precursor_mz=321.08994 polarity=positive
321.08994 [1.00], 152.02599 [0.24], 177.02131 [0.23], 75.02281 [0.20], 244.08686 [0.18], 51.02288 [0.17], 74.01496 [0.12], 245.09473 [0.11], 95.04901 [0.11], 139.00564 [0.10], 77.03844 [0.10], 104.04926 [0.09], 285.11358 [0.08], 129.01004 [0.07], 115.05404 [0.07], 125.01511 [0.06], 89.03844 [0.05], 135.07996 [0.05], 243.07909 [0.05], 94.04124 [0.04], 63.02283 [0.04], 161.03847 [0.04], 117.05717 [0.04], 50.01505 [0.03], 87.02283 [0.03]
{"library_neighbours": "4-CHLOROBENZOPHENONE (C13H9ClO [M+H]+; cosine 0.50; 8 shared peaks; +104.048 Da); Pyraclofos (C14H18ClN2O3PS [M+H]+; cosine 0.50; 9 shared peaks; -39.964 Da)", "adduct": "[M+H]+", "candidate_formulas": "C13H18FO6P (+0.5 ppm), C18H13ClN4 (-0.7 ppm), C12H14F2N2O6 (+2.1 ppm), C8H13F5N6S (-5.0 ppm); 40 CHNOPSFCl formulas within 5 ppm", "formula": "C18H13ClN4", "precursor_ion": "C18H14ClN4+", "fragments": "285.11358 C18H13N4+; 125.01511 C7H6Cl+; 77.03844 C6H5+; 75.02281 C6H3+; 74.01496 C6H2+", "smiles": "Cc1nnc(-c2ccc(Cl)cc2)c2cn(-c3ccccc3)nc12", "instrument": "Orbitrap ID-X, MSn scans merged into one pseudo-MS2", "collision_energy": "stepped or merged NCE 20/40/60"}
